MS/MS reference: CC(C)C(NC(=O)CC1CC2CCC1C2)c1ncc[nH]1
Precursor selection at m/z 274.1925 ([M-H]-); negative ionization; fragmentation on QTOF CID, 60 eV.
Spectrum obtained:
[67.0309,3] C3H3N2-
[80.0373,5] C4H4N2-
[106.0530,3] C6H6N2-
[107.0621,14] C6H7N2-
[121.0777,66] C7H9N2-
[134.0953,7]
[136.0887,3] C7H10N3-
[138.1047,14] C7H12N3-
[152.1083,100] C9H14NO-
Collision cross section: 173.4
